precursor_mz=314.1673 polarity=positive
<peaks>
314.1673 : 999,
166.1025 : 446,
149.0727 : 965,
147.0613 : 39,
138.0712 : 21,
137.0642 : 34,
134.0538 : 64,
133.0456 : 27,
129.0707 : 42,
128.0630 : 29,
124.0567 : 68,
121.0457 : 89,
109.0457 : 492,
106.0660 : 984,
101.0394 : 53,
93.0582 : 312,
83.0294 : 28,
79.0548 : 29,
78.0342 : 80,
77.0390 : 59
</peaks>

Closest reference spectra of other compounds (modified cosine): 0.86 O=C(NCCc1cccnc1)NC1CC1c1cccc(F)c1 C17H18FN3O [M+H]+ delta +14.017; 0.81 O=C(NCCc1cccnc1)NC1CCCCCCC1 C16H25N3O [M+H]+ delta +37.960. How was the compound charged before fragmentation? [M+H]+. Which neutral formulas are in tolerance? C16H25FNO2P (-2.1 ppm), C18H20FN3O (+3.1 ppm), C14H26ClF2NO2 (-6.4 ppm), C11H17F2N9 (+8.1 ppm), C17H28ClNS (-9.8 ppm); 27 CHNOPSFCl formulas within 10 ppm. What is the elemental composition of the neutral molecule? C18H20FN3O. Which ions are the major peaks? 166.1025 C10H13FN+, 149.0727 C8H9N2O+, 121.0457 C8H6F+, 109.0457 C7H6F+, 78.0342 C5H4N+. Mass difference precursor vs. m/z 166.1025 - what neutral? C8H8N2O. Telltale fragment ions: 109.0457 = fluorobenzyl; 77.0390 = phenyl. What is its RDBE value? 10. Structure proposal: O=C(NCCc1cccnc1)NCC1(c2cccc(F)c2)CC1. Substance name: 3-{[1-(3-fluorophenyl)cyclopropyl]methyl}-1-[2-(pyridin-3-yl)ethyl]urea. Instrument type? Bruker timsTOF Pro 2. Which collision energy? 20/40/60 eV combined. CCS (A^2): 167.0.
